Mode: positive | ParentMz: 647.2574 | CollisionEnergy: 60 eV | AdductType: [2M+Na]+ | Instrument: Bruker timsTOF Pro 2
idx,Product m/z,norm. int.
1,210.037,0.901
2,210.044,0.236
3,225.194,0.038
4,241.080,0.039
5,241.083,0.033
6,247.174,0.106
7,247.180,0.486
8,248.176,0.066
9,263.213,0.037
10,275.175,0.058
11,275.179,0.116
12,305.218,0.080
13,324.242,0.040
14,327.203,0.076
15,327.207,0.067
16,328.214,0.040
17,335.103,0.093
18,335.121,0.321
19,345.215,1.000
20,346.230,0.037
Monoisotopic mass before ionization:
312.1335
Proposed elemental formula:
C15H16N6O2
Output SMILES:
CC(c1ccco1)N(C)C(=O)Nc1cnn(-c2ncccn2)c1
